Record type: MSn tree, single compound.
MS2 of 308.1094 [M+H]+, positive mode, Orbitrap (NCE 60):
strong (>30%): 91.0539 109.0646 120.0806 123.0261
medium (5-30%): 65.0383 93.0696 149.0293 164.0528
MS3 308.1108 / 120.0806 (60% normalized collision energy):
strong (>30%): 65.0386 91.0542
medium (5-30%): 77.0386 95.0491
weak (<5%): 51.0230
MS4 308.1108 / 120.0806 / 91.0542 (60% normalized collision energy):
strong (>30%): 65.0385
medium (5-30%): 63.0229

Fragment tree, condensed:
C19H18NOS+, minus C11H8OS gives C8H10N+, minus CH3N gives C7H7+
{"formula": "C19H17NOS", "class": "Benzenoids / Naphthalenes", "smiles": "Cc1cccc(N(C)C(=S)Oc2ccc3ccccc3c2)c1", "name": "tolnaftate"}
